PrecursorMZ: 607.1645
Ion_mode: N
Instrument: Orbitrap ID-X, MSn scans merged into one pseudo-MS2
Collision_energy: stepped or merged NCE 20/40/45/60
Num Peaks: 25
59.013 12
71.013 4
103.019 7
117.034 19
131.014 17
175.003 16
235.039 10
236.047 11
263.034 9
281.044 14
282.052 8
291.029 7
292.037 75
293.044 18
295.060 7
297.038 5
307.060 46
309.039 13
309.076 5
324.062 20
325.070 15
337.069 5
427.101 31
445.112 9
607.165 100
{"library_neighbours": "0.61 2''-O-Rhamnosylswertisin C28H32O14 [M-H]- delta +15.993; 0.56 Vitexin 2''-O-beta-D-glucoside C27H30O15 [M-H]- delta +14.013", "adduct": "[M-H]-", "candidate_formulas": "C32H31F2N2O4PS (+1.2 ppm), C30H29ClF4N2O5 (+2.7 ppm), C28H32O15 (-3.9 ppm); 468 CHNOPSFCl formulas within 5 ppm", "formula": "C28H32O15", "fragments": "427.101 C22H19O9-, 325.070 C18H13O6-, 324.062 C18H12O6-, 309.039 C17H9O6-, 307.060 C18H11O5-, 293.044 C17H9O5-, 292.037 C17H8O5-, 281.044 C16H9O5-", "class": "Flavonoids / Flavonoid glycosides", "groups": "phenol; alcohol; methoxy; glycoside; benzene ring", "smiles": "C1(O)C(OC2C(c3c(OC)cc4oc(-c5ccc(O)cc5)cc(=O)c4c3O)OC(CO)C(O)C2O)OC(CO)C(O)C1O", "name": "Spinosin"}
